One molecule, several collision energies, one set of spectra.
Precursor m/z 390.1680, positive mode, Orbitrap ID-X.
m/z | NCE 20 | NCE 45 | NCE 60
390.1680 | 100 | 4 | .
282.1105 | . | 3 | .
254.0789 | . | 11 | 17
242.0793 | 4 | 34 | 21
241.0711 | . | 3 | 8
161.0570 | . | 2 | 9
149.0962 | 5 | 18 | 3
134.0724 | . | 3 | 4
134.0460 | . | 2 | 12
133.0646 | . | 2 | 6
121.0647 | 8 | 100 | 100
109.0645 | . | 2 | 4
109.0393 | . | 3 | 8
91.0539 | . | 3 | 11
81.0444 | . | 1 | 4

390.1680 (C20H20N7O2+) dominates at low energy and 121.0647 (C8H9O+) at high energy.
Question: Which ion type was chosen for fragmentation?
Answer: [M+H]+
Question: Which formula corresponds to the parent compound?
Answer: C20H19N7O2
Question: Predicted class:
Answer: Triazolopyrimidines
Question: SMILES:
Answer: COc1ccc(CCCn2ncc3c2nc(N)n2nc(-c4ccco4)nc32)cc1
